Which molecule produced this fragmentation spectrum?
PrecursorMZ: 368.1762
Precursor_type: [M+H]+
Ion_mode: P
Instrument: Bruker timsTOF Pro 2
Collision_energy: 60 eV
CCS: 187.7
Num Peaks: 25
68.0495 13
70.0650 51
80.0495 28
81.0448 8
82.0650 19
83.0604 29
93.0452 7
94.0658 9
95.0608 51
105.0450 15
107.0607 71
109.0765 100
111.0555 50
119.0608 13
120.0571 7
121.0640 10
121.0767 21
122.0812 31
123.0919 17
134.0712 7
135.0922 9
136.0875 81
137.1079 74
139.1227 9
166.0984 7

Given [M+H]+, one obtains M = 368.1762 - 1.0073 = 367.1689 Da.
formula_candidates=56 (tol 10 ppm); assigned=C16H25N5O3S; error=+3.0 ppm; rdbe=7
Interpreting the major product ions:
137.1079 C8H13N2+, loss of C8H13N3O3S
136.0875 C7H10N3+, loss of C9H16N2O3S
111.0555 C5H7N2O+, loss of C11H19N3O2S
109.0765 C6H9N2+, loss of C10H17N3O3S
107.0607 C6H7N2+, loss of C10H19N3O3S
95.0608 C5H7N2+, loss of C11H19N3O3S
70.0650 C4H8N+, loss of C12H18N4O3S
Observed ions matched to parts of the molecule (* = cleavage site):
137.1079 *c1c(CC)nn(C)c1CC
111.0555 *OC(*)c1cnn(C)c1
95.0608 *C(*)c1cnn(C)c1
Answer: C16H25N5O3S, CCc1nn(C)c(CC)c1S(=O)(=O)N1CCOC(c2cnn(C)c2)C1
Remember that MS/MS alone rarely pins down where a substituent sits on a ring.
